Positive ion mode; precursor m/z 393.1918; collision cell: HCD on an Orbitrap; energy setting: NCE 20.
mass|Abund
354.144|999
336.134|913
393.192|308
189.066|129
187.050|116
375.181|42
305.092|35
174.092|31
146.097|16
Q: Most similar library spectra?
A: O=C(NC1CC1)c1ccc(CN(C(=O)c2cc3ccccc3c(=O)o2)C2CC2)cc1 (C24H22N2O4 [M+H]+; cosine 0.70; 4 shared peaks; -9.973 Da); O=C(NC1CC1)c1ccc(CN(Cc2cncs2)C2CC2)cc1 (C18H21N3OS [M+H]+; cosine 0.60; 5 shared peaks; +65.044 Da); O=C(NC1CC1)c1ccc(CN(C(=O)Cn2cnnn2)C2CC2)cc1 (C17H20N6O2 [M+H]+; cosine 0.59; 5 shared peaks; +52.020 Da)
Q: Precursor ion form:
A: [M+H]+
Q: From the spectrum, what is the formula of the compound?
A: C22H24N4O3
Q: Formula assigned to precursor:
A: C22H25N4O3+
Q: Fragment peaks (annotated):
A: 336.134 C19H18N3O3+, 189.066 C10H9N2O2+, 187.050 C10H7N2O2+
Q: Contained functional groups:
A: amide; urea; benzene ring
Q: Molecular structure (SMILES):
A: CN(Cc1ccc(C(=O)NC2CC2)cc1)C(=O)c1cccc(N2CCNC2=O)c1
